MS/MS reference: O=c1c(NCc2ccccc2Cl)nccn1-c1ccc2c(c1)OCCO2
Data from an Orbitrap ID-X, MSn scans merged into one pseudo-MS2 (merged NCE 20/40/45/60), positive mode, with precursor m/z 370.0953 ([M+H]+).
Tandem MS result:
```text
63.023; 92
65.038; 30
72.984; 67
89.038; 217
90.046; 100
98.999; 111
125.015; 1000
134.047; 24
161.058; 30
217.085; 33
245.079; 96
258.087; 57
370.095; 816
```
